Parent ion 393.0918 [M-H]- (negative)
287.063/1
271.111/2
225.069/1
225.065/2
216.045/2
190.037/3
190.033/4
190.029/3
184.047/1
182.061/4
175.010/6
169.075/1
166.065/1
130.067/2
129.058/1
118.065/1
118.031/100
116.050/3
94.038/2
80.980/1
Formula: C21H18N2O4S
Smiles: COc1ccccc1-c1nc(C(=O)N2Cc3ccccc3CC2C(=O)O)cs1
Instrument: Bruker timsTOF Pro 2
Collision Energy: 60 eV
Ccs: 202.1
